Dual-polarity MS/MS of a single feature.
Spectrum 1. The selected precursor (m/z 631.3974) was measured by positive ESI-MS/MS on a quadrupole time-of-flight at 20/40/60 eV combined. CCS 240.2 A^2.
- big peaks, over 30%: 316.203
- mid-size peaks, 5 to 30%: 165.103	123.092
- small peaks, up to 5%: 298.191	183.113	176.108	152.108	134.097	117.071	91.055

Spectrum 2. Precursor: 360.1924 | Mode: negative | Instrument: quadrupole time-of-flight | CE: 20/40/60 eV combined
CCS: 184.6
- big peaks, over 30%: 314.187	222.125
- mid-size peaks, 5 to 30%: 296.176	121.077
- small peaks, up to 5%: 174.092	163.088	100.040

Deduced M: 315.1951 from 631.3974 as [2M+H]+, 315.1942 from 360.1924 as [M+HCOO]-.
Q: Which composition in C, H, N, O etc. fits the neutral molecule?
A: C18H25N3O2
Q: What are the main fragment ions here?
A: from the [M+HCOO]- precursor, 314.187 C18H24N3O2-; 296.176 C18H22N3O-; 222.125 C11H16N3O2-; 121.077 C7H9N2-; 100.040 C4H6NO2-
Q: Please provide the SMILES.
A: Cc1n[nH]c(C)c1C(C)CC(=O)NCC(O)Cc1ccccc1
